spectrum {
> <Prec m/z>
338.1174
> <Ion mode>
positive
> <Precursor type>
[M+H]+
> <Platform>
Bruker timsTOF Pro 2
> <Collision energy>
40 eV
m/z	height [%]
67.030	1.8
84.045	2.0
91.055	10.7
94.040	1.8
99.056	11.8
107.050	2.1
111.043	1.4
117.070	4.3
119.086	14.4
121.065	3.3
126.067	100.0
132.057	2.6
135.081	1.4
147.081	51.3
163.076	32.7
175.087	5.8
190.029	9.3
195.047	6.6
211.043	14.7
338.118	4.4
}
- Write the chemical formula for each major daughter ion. 211.043 C10H11O3S+; 147.081 C10H11O+; 126.067 C5H8N3O+
- List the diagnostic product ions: 91.055 = benzyl/tropylium
- Molecular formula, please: C15H19N3O4S
- SMILES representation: COc1cc(NS(=O)(=O)c2ccc3c(c2)CC(C)(C)O3)n(C)n1
